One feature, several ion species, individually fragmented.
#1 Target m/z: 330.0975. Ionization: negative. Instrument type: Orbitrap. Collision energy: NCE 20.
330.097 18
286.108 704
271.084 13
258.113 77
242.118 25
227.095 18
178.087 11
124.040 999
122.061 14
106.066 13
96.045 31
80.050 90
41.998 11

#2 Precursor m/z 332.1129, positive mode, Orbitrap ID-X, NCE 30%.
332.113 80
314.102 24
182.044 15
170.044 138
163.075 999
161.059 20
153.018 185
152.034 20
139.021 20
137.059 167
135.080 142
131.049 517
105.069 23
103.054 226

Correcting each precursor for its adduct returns 331.1048 from 330.0975 as [M-H]-; 331.1056 from 332.1129 as [M+H]+.
{"formula": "C17H17NO6", "fragments": "from the [M-H]- precursor, 286.108 C16H16NO4-; 258.113 C15H16NO3-; 124.040 C6H6NO2-; 96.045 C5H6NO-; 80.050 C5H6N-", "smiles": "COc1cccc2c1OCC(NC(=O)c1cc(C)c(C(=O)O)o1)C2"}
